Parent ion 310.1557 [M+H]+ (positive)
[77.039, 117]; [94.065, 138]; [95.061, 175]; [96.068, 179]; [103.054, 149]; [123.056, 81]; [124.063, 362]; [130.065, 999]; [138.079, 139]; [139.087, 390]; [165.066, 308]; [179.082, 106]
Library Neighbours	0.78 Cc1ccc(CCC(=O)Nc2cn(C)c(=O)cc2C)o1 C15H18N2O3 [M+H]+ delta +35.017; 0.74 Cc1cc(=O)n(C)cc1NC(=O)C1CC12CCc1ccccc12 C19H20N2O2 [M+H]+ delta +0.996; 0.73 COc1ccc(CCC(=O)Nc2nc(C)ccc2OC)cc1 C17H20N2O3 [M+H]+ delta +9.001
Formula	C18H19N3O2
Fragments	165.066 C8H9N2O2+; 139.087 C7H11N2O+; 138.079 C7H10N2O+; 130.065 C9H8N+; 124.063 C6H8N2O+; 96.068 C5H8N2+; 95.061 C5H7N2+; 94.065 C6H8N+
Groups	amide; benzene ring; pyridine; indole
Smiles	c1ccc2[nH]cc(CCC(=O)Nc3cn(C)c(=O)cc3C)c2c1
Instrument	Bruker timsTOF Pro 2
Collision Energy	60 eV
Ccs	170.1
